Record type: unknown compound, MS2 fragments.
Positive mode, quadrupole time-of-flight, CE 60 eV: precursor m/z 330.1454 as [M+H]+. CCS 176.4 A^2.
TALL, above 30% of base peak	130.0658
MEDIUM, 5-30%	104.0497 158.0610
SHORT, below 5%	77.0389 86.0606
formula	C17H19N3O4
smiles	Cc1nc(-c2ccccc2)oc1C(=O)N1CCOCC1CC(N)=O
